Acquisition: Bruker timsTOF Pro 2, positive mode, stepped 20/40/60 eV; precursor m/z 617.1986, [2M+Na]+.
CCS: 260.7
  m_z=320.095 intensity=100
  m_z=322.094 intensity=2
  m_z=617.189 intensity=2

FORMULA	C15H15N5S
